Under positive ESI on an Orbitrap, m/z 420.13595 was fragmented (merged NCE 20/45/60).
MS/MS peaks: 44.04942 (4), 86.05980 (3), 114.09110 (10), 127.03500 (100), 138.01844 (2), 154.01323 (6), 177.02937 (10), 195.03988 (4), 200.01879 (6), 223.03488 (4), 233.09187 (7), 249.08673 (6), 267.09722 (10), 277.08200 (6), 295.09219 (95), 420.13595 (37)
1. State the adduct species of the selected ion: [M+H]+
2. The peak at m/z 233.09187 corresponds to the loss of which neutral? C8H7F2NO2
3. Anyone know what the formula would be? C20H19F2N3O5
4. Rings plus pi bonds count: 12
5. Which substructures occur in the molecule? amide; lactam; benzene ring; pyridine; aryl fluoride
6. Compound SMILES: O=C(NCc1ccc(F)cc1F)c1cn2c(c(O)c1=O)C(=O)N1C(C)CCOC1C2
7. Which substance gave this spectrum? Dolutegravir
